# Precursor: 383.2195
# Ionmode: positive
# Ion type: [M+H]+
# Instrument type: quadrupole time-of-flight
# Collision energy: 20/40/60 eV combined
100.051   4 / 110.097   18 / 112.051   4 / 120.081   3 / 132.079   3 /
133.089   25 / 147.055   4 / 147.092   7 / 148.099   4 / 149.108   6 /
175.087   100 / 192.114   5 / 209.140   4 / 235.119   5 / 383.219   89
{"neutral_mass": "382.2117", "precursor_ion": "C20H27N6O2+", "fragments": "175.087 C10H11N2O+, 133.089 C9H11N+, 110.097 C7H12N+", "formula": "C20H26N6O2", "rdbe": "11", "groups": "urea; pyridine; pyrrolidine", "smiles": "Cn1c(C2C(C3CC3)CCN2C(=O)NCc2ccnc(C3CC3)c2)n[nH]c1=O"}
